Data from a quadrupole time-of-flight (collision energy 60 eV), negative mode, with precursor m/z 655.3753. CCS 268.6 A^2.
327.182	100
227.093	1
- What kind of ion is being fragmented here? [2M-H]-
- Formula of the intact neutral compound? C18H24N4O2
- Fragment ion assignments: 327.182 C18H23N4O2-
- How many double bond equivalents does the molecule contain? 9
- Best-matching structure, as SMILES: n1c(-c2ccc(C(=O)NCC3(C)CCCCO3)cc2)n[nH]c1CC
